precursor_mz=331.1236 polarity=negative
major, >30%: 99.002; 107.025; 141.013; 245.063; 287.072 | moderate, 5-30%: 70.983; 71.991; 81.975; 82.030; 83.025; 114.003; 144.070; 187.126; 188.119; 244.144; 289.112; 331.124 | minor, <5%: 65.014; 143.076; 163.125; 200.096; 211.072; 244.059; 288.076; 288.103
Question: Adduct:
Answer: [M-H]-
Question: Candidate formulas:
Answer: C10H19F3N4O5 (+0.4 ppm), C16H20N4O2S (+0.5 ppm), C19H22FO2P (-9.8 ppm); 63 CHNOPSFCl formulas within 10 ppm
Question: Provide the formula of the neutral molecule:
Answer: C16H20N4O2S
Question: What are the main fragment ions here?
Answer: 289.112 C14H17N4OS-; 287.072 C14H13N3O2S-; 141.013 C5H5N2OS-; 114.003 C4H4NOS-; 99.002 C3H3N2S-; 81.975 C3NS-
Question: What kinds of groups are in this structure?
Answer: amide, tertiary amine, benzene ring, thiazole
Question: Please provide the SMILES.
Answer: CC(=O)Nc1nc(C(=O)Nc2ccc(CN(C)C)c(C)c2)cs1
Question: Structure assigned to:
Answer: N-{4-[(dimethylamino)methyl]-3-methylphenyl}-2-acetamido-1,3-thiazole-4-carboxamide
Question: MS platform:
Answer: Bruker timsTOF Pro 2
Question: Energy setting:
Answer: 40 eV
Question: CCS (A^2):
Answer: 191.9
